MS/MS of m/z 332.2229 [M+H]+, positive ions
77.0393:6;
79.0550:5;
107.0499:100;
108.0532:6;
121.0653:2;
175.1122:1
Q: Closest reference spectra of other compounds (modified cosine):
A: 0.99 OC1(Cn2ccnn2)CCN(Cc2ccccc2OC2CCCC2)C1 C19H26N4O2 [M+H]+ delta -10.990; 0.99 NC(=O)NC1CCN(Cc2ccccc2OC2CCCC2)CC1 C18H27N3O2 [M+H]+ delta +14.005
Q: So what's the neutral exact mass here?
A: 331.2147
Q: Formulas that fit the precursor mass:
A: C13H29N7OS (+0.6 ppm), C17H30FNO4 (-0.8 ppm), C20H29NO3 (+2.7 ppm); 12 CHNOPSFCl formulas within 10 ppm
Q: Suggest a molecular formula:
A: C20H29NO3
Q: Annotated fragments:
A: 107.0499 C7H7O+, 79.0550 C6H7+, 77.0393 C6H5+
Q: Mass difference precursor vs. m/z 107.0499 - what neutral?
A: C13H23NO2
Q: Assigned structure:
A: c1ccc(OC2CCCC2)c(CN2CCOC3(CCOCC3)C2)c1
Q: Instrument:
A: Bruker timsTOF Pro 2
Q: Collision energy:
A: 40 eV
Q: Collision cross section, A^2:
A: 178.6
